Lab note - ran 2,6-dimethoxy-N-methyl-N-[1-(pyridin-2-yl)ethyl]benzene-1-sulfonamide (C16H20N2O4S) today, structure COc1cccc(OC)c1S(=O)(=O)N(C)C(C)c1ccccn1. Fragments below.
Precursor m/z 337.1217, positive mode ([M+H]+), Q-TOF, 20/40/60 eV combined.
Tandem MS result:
77.0392 84 C6H5+
78.0348 130 C5H4N+
106.0659 999 C7H8N+
107.0599 113
199.0538 192 C8H11N2O2S+
201.0219 222 C8H9O4S+
232.0641 84 C9H14NO4S+
337.1220 51 C16H21N2O4S+
